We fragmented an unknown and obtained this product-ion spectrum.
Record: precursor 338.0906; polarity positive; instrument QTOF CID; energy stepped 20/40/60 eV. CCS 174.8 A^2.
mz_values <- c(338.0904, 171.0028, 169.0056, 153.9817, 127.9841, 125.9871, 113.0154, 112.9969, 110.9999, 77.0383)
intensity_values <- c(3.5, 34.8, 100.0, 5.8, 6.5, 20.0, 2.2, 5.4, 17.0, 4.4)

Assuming [M+H]+, what neutral mass results? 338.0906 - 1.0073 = 337.0833 Da.
84 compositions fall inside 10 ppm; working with C15H16ClN3O4 (+1.2 ppm; RDBE 9).
Here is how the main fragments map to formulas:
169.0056 C8H6ClO2+, loss of C7H11N3O2
110.9999 C6H4Cl+, loss of C9H13N3O4
77.0383 C6H5+, loss of C9H12ClN3O4; phenyl
Verdict: COc1ccc(Cl)cc1C(=O)N1CC(O)CC1c1nc(C)no1 (formula C15H16ClN3O4).
